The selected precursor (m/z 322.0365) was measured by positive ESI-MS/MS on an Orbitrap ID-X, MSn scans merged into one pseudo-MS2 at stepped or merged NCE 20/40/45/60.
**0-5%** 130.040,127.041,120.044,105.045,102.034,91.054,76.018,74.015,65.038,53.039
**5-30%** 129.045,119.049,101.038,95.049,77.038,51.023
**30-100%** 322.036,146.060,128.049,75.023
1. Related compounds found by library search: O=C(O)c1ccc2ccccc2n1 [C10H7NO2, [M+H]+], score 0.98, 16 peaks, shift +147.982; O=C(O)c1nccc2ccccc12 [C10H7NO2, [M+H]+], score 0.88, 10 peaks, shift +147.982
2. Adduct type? [M+H]+
3. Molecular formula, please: C13H6F3N5S
4. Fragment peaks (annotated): 77.038 C6H5+
5. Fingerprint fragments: 77.038 = phenyl
6. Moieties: benzene ring; pyridine; trifluoromethyl
7. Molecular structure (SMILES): FC(F)(F)c1nnc2sc(-c3ccc4ccccc4n3)nn12
8. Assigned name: 2-[3-(trifluoromethyl)[1,2,4]triazolo[3,4-b][1,3,4]thiadiazol-6-yl]quinoline
